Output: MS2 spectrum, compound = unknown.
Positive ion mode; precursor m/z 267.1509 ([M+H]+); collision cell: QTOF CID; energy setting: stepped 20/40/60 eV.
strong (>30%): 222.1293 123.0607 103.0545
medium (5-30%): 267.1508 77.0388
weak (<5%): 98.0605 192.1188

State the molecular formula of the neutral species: C14H19FN2O2
Q: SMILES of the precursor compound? CC1OCCN(CCc2ccccc2F)C1C(N)=O
Compound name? (2R,3S)-4-[2-(2-fluorophenyl)ethyl]-2-methylmorpholine-3-carboxamide
